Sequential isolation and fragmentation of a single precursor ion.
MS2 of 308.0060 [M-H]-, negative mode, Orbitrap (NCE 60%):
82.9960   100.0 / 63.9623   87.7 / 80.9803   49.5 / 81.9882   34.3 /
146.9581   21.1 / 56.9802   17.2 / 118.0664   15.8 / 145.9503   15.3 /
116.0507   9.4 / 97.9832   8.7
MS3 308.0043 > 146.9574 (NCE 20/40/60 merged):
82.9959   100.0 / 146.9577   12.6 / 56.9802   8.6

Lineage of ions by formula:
C13H10NO4S2- -(C9H7NO2)-> C4H3O2S2-
Question: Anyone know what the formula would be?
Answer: C13H11NO4S2
Question: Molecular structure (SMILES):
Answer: O=C(O)c1cc(S(=O)(=O)N2CCc3ccccc32)cs1
